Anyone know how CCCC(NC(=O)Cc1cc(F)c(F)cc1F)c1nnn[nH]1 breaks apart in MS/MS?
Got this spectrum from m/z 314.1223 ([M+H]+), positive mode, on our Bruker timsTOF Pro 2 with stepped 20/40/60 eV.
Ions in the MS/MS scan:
314.1278=5;
190.0492=4;
145.0271=100;
142.1094=73;
125.0830=24;
125.0209=7;
125.0172=3;
97.0757=3;
95.0291=2;
82.0658=5;
72.0823=2;
67.0536=2
